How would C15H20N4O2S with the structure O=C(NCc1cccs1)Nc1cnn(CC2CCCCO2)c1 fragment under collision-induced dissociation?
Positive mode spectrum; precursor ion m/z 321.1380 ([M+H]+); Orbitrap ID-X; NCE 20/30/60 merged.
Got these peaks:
321.1379	92
237.1347	63
220.1082	7
208.1081	100
152.1054	44
151.0976	7
139.0613	4
137.0820	8
135.0789	2
122.0344	3
110.0345	8
105.0696	3
99.0802	7
97.0103	79
81.0695	37
81.0444	5
79.0538	11
55.0539	3
53.0383	3
43.0176	21
